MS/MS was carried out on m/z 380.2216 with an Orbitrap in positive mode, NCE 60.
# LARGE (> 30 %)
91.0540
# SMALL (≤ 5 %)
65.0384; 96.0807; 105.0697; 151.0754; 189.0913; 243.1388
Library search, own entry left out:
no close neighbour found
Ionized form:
[M+H]+
Formula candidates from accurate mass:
C22H31F2NS (-0.5 ppm), C24H29NO3 (-1.1 ppm), C19H38ClNS2 (+2.4 ppm), C17H35ClN3O2P (-3.2 ppm); 22 CHNOPSFCl formulas within 5 ppm
Deduce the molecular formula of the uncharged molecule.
C24H29NO3
What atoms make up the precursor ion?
C24H30NO3+
Assign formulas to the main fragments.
151.0754 C9H11O2+, 91.0540 C7H7+
List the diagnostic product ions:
91.0540 = benzyl/tropylium
Chemical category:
Organoheterocyclic compounds > Piperidines > Benzylpiperidines
Output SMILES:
COc1cc2c(cc1OC)C(=O)C(CC1CCN(Cc3ccccc3)CC1)C2
What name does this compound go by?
donepezil
